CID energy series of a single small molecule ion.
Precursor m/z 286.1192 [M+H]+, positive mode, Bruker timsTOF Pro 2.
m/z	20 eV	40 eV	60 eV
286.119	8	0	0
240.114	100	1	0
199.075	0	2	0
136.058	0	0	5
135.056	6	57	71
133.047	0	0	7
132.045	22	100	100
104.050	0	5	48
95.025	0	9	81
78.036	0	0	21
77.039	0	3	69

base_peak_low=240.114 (C14H14N3O+); base_peak_high=132.045 (C8H6NO+)
{"fragments": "240.114 C14H14N3O+; 135.056 C7H7N2O+; 132.045 C8H6NO+; 104.050 C7H6N+; 95.025 C4H3N2O+; 78.036 C5H4N+; 77.039 C6H5+", "formula": "C15H15N3O3", "smiles": "O=C(O)Cc1cccc(NC(=O)c2cnn(C3CC3)c2)c1"}
